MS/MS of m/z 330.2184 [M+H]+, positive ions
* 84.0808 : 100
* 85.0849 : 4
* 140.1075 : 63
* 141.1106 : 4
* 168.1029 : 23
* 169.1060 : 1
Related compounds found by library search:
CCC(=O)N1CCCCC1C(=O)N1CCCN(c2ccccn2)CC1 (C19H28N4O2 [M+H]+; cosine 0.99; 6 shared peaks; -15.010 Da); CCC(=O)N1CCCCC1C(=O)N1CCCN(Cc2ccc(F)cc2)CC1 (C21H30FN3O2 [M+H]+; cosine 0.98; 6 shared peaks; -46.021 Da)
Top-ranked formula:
C19H27N3O2
Write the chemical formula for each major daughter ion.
168.1029 C9H14NO2+; 140.1075 C8H14NO+; 84.0808 C5H10N+
Diagnostic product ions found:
84.0808 = tetrahydropyridinium (piperidine type)
Unsaturation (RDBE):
8
What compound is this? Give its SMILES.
CCC(=O)N1CCCCC1C(=O)N1CCN(C)c2ccccc2C1
Instrument:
Bruker timsTOF Pro 2
Collision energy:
40 eV
CCS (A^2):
174.5
